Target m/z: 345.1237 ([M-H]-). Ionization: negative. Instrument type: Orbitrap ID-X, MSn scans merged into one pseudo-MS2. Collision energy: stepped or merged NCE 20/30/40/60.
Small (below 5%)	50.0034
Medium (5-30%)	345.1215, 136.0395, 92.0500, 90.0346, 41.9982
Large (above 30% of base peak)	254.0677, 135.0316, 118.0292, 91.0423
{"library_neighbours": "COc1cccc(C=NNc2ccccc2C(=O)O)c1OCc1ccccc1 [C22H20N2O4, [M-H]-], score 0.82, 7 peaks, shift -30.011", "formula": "C21H18N2O3", "smiles": "O=C(O)c1ccccc1NN=Cc1ccccc1OCc1ccccc1"}
